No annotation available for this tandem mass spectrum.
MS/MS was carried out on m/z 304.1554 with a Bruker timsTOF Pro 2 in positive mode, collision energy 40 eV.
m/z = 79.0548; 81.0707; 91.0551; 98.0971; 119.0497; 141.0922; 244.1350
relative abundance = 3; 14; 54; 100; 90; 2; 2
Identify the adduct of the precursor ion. [M+H]+
What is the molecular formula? C17H21NO4
SMILES: COC(=O)C1(NC(=O)C2Cc3ccccc3O2)CCCCC1
